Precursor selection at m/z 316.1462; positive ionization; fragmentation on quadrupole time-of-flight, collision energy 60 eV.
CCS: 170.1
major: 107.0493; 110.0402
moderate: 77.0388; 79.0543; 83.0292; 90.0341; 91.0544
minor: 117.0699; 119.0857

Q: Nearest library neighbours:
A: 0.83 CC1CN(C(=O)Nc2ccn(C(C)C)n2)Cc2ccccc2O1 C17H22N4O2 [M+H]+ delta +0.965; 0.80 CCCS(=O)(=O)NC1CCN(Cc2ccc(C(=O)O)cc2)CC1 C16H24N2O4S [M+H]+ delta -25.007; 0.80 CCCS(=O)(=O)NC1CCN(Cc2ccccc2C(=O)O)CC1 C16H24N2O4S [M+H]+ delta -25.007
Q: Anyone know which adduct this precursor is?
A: [M+H]+
Q: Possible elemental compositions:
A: C10H18FN9S (-0.2 ppm), C17H18FN3O2 (+2.0 ppm), C17H21N3OS (-5.1 ppm), C9H23ClFN7S (-6.0 ppm), C12H27ClNO4P (+7.3 ppm); 34 CHNOPSFCl formulas within 10 ppm
Q: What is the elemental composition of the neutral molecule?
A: C17H18FN3O2
Q: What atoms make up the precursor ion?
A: C17H19FN3O2+
Q: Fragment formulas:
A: 110.0402 C6H5FN+, 107.0493 C7H7O+, 90.0341 C6H4N+, 79.0543 C6H7+, 77.0388 C6H5+
Q: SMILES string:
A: CC1CN(C(=O)NCc2ccc(F)cn2)Cc2ccccc2O1
Q: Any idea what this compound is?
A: N-[(5-fluoropyridin-2-yl)methyl]-2-methyl-2,3,4,5-tetrahydro-1,4-benzoxazepine-4-carboxamide
